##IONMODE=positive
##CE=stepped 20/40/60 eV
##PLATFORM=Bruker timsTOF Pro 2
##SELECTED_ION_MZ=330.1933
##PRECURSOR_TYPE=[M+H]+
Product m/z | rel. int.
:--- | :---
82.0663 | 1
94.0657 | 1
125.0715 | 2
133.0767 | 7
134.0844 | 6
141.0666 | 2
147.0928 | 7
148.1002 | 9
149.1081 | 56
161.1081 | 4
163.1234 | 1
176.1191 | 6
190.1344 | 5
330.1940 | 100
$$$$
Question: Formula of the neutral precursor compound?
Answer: C17H23N5O2
Question: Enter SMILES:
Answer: Cn1c(C2CC2)nc2c1CCN(Cc1cc(=O)n(C)c(=O)n1C)C2
